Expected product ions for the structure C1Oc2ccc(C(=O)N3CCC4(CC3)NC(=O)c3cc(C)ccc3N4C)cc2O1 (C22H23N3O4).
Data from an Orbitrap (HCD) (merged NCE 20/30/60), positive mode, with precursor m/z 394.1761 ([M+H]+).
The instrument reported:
93.070   3
105.070   4
120.081   19
130.065   6
133.052   3
148.076   100
149.023   60
169.089   3
173.108   6
184.112   9
186.091   3
195.104   3
197.084   12
200.107   11
211.099   3
212.107   54
217.134   4
229.134   97
230.081   24
394.177   14
